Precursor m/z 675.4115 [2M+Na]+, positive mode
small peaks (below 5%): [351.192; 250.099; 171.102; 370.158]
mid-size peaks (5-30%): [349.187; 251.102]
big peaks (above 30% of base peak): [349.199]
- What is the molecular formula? C19H26N4O
- Candidate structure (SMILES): c1cccc(C(Cc2nccn2C)NC(=O)N(C)CC2CCC2)c1
- Exam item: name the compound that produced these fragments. 3-(cyclobutylmethyl)-3-methyl-1-[2-(1-methyl-1H-imidazol-2-yl)-1-phenylethyl]urea
- Instrument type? Bruker timsTOF Pro 2
- Which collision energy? 40 eV
- CCS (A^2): 266.3
